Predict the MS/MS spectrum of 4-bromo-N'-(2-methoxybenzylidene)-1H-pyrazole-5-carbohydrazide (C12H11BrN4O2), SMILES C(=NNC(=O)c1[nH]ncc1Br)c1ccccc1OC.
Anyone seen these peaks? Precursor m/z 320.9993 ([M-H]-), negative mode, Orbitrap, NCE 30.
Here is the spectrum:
> 30 %: m/z 144.9400 [C3H2BrN2-]	187.9456 [C4H3BrN3O-]
5–30 %: m/z 41.9980 [CNO-]	78.9183 [Br-]	117.0453 [C7H5N2-]	171.9270 [C4HBrN2O-]	202.9451	288.9724 [C11H6BrN4O-]	320.9978 [C12H10BrN4O2-]
